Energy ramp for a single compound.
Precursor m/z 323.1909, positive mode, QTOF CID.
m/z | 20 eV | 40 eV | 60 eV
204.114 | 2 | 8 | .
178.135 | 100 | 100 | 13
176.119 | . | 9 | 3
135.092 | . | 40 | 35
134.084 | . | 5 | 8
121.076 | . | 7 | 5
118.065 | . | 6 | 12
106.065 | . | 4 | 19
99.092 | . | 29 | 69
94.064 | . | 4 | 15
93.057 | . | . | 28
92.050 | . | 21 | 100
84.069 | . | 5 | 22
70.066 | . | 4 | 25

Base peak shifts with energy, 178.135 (C10H16N3+) first, then 92.050 (C6H6N+) at the top of the ramp.
- What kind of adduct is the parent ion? [M+H]+
- Annotate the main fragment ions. 178.135 C10H16N3+, 135.092 C8H11N2+, 118.065 C8H8N+, 106.065 C7H8N+, 99.092 C5H11N2+, 94.064 C6H8N+, 92.050 C6H6N+, 84.069 C4H8N2+
- Molecular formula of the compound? C16H26N4OS
- Write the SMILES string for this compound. CCC(CSC)NC(=O)N1CCN(Cc2ccccn2)CC1
